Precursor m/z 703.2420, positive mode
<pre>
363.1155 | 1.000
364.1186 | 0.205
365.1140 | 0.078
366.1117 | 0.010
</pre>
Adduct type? [2M+Na]+. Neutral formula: C16H21FN2O3S. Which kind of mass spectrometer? Bruker timsTOF Pro 2. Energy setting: 60 eV. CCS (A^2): 245.7.
